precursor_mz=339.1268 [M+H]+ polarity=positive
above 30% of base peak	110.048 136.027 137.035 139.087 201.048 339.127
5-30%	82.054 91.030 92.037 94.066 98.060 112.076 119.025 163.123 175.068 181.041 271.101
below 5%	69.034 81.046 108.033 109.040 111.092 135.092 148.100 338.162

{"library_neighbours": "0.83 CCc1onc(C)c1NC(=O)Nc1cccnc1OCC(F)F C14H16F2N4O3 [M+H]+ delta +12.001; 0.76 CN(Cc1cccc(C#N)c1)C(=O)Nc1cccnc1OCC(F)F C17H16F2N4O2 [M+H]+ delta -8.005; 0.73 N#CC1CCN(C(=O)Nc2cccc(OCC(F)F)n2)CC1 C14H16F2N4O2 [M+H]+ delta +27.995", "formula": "C15H16F2N4O3", "fragments": "271.101 C11H13F2N4O2+; 201.048 C8H7F2N2O2+; 137.035 C6H5N2O2+; 119.025 C6H3N2O+; 110.048 C5H6N2O+", "smiles": "Cc1noc(C2CC2)c1NC(=O)Nc1cccnc1OCC(F)F", "name": "3-(5-cyclopropyl-3-methyl-1,2-oxazol-4-yl)-1-[2-(2,2-difluoroethoxy)pyridin-3-yl]urea", "instrument": "Bruker timsTOF Pro 2", "collision_energy": "stepped 20/40/60 eV", "ccs": "175.5"}
